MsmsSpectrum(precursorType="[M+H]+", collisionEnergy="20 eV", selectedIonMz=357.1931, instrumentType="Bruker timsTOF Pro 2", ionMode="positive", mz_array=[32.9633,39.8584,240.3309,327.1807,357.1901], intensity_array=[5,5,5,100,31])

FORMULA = C19H24N4O3
PRECURSOR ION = C19H25N4O3+
FRAGMENTS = 327.1807 C18H23N4O2+
NEUTRAL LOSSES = CH2O (formaldehyde) to 327.1807
SMILES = COc1ncccc1C(=O)N1CCC(Oc2ccnc(CN(C)C)c2)C1
